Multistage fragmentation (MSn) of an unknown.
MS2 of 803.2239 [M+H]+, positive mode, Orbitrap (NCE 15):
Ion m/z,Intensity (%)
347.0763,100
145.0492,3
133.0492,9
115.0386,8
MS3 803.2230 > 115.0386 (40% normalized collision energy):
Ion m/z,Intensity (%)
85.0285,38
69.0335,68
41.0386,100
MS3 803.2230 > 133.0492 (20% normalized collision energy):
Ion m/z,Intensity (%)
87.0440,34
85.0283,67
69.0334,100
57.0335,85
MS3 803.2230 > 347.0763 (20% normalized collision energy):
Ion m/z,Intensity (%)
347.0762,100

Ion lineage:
C34H43O22+ -(C29H36O19)-> C5H7O3+
C34H43O22+ -(C29H34O18)-> C5H9O4+
C34H43O22+ -(C17H28O14)-> C17H15O8+
FORMULA	C34H42O22
CLASS	Flavonoids / Flavonoid glycosides
SMILES	COc1cc(-c2oc3cc(O)c(OC)c(O)c3c(=O)c2OC2OC(COC3OC(CO)C(O)C(O)C3O)C(O)C(O)C2OC2OCC(O)(CO)C2O)ccc1O
NAME	3-O-[b-D-Apiofuranosyl-(1-2)-[b-D-glucopyranosyl-(
REPORTED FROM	Spinacia oleracea
